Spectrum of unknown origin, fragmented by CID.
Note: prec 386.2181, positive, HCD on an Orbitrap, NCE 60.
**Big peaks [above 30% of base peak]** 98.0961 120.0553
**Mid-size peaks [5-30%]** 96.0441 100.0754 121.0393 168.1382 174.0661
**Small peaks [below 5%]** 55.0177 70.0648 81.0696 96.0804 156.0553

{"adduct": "[M+H]+", "fragments": "174.0661 C9H8N3O+; 120.0553 C6H6N3+; 100.0754 C5H10NO+; 98.0961 C6H12N+; 96.0441 C5H6NO+", "formula": "C20H27N5O3", "smiles": "O=C(CCc1nc(-c2ccccn2)no1)N1CCC(CN2CCOCC2)CC1"}
